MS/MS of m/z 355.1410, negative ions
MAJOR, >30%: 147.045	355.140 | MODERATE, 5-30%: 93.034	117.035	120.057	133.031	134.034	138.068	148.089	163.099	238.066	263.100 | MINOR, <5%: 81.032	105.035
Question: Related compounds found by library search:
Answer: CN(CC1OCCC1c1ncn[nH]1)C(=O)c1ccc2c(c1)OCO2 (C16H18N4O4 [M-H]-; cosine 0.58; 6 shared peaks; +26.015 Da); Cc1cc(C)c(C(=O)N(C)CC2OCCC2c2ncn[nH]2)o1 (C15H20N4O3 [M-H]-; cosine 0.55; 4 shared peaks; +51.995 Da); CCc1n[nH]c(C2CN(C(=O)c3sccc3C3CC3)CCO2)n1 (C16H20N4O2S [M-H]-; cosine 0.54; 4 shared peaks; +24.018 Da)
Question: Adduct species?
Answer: [M-H]-
Question: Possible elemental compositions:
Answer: C18H20N4O4 (-0.5 ppm), C18H26ClFN2S (-1.8 ppm), C11H26ClN6O3P (-2.7 ppm), C21H19F3N2 (-4.9 ppm), C10H25ClN8O2S (-7.6 ppm); 70 CHNOPSFCl formulas within 10 ppm
Question: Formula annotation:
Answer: C18H20N4O4
Question: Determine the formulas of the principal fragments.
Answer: 163.099 C8H11N4-, 148.089 C8H10N3-, 147.045 C9H7O2-, 138.068 C6H8N3O-, 133.031 C8H5O2-, 120.057 C6H6N3-, 117.035 C8H5O-, 93.034 C6H5O-
Question: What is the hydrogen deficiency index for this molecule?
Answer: 11
Question: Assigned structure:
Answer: COc1c(C(=O)N(C)CC2OCCC2c2ncn[nH]2)oc2ccccc12
Question: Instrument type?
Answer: Bruker timsTOF Pro 2
Question: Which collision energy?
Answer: 20/40/60 eV combined
Question: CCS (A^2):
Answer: 190.4
